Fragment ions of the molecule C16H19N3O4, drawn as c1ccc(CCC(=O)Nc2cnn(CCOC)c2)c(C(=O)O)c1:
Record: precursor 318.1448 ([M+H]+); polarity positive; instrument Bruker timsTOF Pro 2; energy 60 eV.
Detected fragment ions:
dominant [above 30% of base peak]: 103.055 [C8H7+] 131.050 [C9H7O+]
intermediate [5-30%]: 77.039 [C6H5+] 115.054 [C9H7+]
minor [below 5%]: 79.055 [C6H7+] 83.061 [C4H7N2+] 91.055 [C7H7+] 102.047 [C8H6+] 105.071 [C8H9+] 128.050 [C9H6N+] 130.065 [C9H8N+] 133.065 [C9H9O+] 135.045 [C8H7O2+] 142.066 169.077
